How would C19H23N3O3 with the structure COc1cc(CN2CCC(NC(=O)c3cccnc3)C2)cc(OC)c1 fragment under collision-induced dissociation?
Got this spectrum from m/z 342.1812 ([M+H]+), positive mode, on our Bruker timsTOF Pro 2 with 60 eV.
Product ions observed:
mz: [77.0398, 79.0548, 91.0551, 106.0422, 108.0581, 121.0657, 136.0529, 151.0763]
relInt: [55.0, 7.7, 92.3, 6.4, 20.2, 55.8, 13.9, 100.0]
ann: ["C6H5+", "C6H7+", "C7H7+", null, null, "C8H9O+", null, "C9H11O2+"]
